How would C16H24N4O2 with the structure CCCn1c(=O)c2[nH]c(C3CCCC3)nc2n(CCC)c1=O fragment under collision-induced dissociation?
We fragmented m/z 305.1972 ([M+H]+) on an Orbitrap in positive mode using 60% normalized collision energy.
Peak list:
strong (>30%): 178.0979 221.1039 222.0879
medium (5-30%): 96.0809 110.0351 196.1085 202.1345 220.1451 263.1509
weak (<5%): 58.0651 69.0699 163.0870 192.1500 203.1184 204.0774
